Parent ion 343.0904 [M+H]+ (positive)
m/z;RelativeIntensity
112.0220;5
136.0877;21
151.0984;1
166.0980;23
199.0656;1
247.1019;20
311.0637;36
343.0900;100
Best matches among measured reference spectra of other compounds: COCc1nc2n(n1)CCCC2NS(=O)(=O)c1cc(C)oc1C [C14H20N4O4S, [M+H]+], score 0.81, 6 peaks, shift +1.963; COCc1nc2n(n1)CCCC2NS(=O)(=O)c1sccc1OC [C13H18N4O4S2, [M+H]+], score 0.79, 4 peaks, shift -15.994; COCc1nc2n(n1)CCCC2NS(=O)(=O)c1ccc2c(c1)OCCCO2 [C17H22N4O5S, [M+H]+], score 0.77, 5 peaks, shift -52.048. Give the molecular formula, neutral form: C13H18N4O3S2. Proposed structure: O(C)Cc1nc2n(n1)CCCC2NS(=O)(=O)c1ccc(C)s1. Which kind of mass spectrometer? Bruker timsTOF Pro 2. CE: 20 eV. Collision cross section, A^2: 175.6.
